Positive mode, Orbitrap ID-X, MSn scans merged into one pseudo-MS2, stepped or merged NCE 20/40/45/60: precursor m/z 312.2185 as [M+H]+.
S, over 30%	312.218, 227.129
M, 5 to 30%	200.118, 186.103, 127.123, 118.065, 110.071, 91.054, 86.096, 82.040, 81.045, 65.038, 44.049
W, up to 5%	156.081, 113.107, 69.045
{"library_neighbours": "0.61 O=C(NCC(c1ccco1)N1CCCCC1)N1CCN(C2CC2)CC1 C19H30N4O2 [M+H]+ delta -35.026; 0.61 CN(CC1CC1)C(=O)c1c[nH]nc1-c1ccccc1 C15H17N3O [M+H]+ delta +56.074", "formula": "C18H25N5", "smiles": "CCCN1CCN(c2nc(-c3cccc(C)c3)nnc2C)CC1"}
